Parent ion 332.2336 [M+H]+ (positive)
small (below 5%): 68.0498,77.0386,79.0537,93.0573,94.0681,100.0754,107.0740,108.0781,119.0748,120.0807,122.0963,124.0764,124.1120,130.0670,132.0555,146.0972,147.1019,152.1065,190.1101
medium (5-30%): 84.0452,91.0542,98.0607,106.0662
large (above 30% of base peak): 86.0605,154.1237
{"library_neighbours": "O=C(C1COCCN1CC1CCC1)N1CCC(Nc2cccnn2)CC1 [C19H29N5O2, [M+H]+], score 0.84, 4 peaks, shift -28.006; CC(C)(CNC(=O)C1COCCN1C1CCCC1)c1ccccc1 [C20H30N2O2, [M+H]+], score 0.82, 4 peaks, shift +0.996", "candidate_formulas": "C19H29N3O2 (+1.0 ppm), C14H30ClN7 (+3.6 ppm), C18H34ClNO2 (-4.5 ppm), C14H29F4N3O (+5.0 ppm), C17H28F3N3 (+8.4 ppm); 13 CHNOPSFCl formulas within 10 ppm", "formula": "C19H29N3O2", "groups": "amide; tertiary amine; benzene ring; morpholine", "smiles": "CN(C)Cc1cccc(NC(=O)C2COCCN2CC2CCC2)c1", "name": "4-(cyclobutylmethyl)-N-{3-[(dimethylamino)methyl]phenyl}morpholine-3-carboxamide", "instrument": "Bruker timsTOF Pro 2", "collision_energy": "60 eV", "ccs": "192.0"}
